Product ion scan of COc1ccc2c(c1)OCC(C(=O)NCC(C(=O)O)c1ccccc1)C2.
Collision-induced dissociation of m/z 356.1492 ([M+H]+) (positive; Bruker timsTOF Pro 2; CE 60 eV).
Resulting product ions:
Intense, over 30% | 163.0765 137.0606 135.0817 120.0819 105.0707 103.0552
Moderate, 5 to 30% | 148.0528 131.0500 120.0581 109.0658 107.0500 91.0550 79.0551 77.0394
Faint, up to 5% | 191.0712 161.0611 133.0658 132.0576 119.0500 94.0425
CCS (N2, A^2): 177.7
